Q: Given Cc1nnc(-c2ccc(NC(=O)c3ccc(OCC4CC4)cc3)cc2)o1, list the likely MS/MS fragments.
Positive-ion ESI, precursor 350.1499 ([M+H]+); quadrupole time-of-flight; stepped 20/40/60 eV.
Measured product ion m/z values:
mz	I(rel)
93.035	7
120.045	2
121.029	69
175.076	13
177.068	4
296.104	13
350.152	100
